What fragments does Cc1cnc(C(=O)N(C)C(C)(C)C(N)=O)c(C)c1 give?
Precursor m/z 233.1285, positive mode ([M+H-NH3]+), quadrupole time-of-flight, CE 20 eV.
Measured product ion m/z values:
#	m/z	intensidad	asignación
1	233.129	3	C13H17N2O2+
2	205.134	100	C12H17N2O+
3	134.060	41	C8H8NO+
4	124.077	2
5	106.066	33	C7H8N+
Ion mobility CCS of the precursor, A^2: 151.0
